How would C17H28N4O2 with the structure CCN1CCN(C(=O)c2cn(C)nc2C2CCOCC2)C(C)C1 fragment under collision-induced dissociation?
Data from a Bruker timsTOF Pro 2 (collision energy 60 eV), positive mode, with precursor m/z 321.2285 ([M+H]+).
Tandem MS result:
LARGE, >30% at m/z 123.0563, 106.0646, 132.0690, 121.0771, 147.0926, 95.0625, 149.0719, 94.0662.
